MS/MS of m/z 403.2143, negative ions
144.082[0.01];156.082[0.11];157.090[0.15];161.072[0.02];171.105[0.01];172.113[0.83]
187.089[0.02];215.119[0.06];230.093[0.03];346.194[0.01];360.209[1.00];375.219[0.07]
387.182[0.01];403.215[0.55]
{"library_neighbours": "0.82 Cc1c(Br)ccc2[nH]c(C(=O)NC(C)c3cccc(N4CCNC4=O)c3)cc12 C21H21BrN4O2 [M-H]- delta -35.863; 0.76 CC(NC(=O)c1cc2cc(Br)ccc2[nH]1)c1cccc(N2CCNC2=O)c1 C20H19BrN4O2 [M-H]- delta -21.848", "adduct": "[M-H]-", "formula": "C24H28N4O2", "fragments": "375.219 C23H27N4O-, 360.209 C23H26N3O-, 230.093 C12H12N3O2-, 215.119 C13H15N2O-, 172.113 C12H14N-, 157.090 C11H11N-, 156.082 C11H10N-", "rdbe": "13", "smiles": "c1(C(=O)NC(C)c2cccc(N3CCNC3=O)c2)cc2cc(C(C)(C)C)ccc2[nH]1", "name": "5-tert-butyl-N-{1-[3-(2-oxoimidazolidin-1-yl)phenyl]ethyl}-1H-indole-2-carboxamide", "instrument": "Bruker timsTOF Pro 2", "collision_energy": "40 eV", "ccs": "204.1"}
